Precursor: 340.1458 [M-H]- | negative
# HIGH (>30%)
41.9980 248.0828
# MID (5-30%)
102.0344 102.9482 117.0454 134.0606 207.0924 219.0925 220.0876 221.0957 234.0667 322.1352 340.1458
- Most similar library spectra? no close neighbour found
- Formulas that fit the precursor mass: C22H19N3O (+0.8 ppm), C12H28N3O4PS (-2.2 ppm), C11H22ClF2N7O (-3.4 ppm), C20H24NO2P (-4.1 ppm), C17H19F4N3 (+4.6 ppm); 24 CHNOPSFCl formulas within 5 ppm
- State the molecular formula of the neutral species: C22H19N3O
- Identify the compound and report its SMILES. c1ccccc1-c1nc2cc(C)ccn2c1NC(=O)c1cccc(C)c1
- Instrument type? Orbitrap ID-X
- Energy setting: NCE 60%
